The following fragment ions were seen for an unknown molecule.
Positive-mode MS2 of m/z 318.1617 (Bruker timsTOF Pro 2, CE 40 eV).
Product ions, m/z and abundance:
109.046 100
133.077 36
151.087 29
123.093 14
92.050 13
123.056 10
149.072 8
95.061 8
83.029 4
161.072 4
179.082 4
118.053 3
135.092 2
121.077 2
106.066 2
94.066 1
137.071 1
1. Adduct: [M+H]+
2. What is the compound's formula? C17H20FN3O2
3. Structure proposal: CN(Cc1ccc(F)cc1)C(=O)c1cn(C)nc1C1CCOC1
